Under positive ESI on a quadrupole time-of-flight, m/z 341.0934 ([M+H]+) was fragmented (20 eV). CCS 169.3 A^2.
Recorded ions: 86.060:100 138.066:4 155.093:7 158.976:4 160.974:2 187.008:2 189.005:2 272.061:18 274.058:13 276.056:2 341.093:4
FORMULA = C15H18Cl2N4O
SMILES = CC(C)(NC(=O)CCCn1cncn1)c1c(Cl)cccc1Cl
